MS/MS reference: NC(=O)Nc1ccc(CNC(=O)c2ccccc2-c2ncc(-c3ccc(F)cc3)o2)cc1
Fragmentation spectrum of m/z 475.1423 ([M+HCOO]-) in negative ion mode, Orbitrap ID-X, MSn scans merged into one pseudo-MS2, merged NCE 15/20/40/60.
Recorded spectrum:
large, 30-100%: 281.073 [C16H10FN2O2-], 429.137 [C24H18FN4O3-], 44.998
medium, 5-30%: 41.998 [CNO-], 253.054, 157.040 [C9H5N2O-], 237.083 [C15H10FN2-], 238.067 [C15H9FNO-], 185.035 [C10H5N2O2-], 254.062
small, 0-5%: 158.048, 412.110 [C24H15FN3O3-]
